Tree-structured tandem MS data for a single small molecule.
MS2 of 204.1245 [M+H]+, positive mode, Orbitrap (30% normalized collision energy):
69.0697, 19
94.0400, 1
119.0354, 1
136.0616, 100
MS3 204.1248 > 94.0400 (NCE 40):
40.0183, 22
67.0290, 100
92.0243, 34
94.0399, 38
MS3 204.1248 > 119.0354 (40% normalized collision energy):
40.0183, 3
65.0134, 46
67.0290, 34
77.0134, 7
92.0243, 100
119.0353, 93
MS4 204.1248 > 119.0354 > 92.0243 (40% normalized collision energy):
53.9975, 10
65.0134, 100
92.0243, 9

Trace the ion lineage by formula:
C10H14N5+ -(C5H11N)-> C5H3N4+ -(CHN)-> C4H2N3+
Question: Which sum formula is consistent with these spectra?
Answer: C10H13N5
Question: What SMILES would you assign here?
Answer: CC(C)=CCn1cnc(N)c2ncnc1-2
Question: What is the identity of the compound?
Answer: Triacanthine
Question: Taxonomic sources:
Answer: Sphaerophysa salsula, Gleditsia triacanthos, Bridelia balansae
